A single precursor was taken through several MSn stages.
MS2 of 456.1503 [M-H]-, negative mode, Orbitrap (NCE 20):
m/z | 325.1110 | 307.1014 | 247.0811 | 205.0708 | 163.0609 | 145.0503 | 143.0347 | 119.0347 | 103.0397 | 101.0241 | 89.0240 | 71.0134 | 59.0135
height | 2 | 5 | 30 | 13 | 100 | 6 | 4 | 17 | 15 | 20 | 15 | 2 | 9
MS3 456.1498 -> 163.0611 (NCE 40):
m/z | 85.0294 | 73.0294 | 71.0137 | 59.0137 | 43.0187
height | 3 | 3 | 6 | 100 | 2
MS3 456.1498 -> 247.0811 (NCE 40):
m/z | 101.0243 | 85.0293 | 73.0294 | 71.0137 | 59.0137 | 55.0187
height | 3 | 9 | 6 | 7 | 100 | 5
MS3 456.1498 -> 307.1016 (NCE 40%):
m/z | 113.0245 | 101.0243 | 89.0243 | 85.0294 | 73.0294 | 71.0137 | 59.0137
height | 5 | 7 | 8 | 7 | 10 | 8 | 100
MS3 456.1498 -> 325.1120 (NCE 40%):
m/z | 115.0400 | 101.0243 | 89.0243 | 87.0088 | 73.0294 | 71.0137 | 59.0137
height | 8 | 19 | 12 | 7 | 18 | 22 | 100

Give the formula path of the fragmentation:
C20H26NO11- -(C14H15NO6)-> C6H11O5-
C20H26NO11- -(C10H11NO4)-> C10H15O7-
C20H26NO11- -(C8H7NO2)-> C12H19O9-
C20H26NO11- -(C8H5NO)-> C12H21O10-
Give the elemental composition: C20H27NO11
Write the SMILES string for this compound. CC1OC(OC2C(OC(C#N)c3ccc(O)cc3)OC(CO)C(O)C2O)C(O)C(O)C1O
